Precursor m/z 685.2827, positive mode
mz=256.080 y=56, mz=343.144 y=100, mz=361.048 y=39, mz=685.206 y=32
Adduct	[2M+H]+
Formula	C19H19FN2O3
Instrument	Bruker timsTOF Pro 2
Collision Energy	stepped 20/40/60 eV
Ccs	240.9
